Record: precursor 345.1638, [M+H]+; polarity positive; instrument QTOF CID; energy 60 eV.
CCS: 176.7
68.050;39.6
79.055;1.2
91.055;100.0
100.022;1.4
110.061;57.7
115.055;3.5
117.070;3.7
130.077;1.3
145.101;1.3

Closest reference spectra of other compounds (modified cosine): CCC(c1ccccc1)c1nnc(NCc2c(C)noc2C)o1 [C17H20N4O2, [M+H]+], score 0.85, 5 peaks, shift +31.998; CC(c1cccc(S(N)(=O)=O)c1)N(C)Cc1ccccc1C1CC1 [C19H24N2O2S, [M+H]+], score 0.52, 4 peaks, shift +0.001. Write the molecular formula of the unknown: C19H24N2O2S. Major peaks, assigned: 117.070 C9H9+; 115.055 C9H7+; 110.061 C6H8NO+; 91.055 C7H7+; 68.050 C4H6N+. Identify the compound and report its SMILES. Cc1noc(C)c1CSCC(=O)NCC1(c2ccccc2)CCC1.
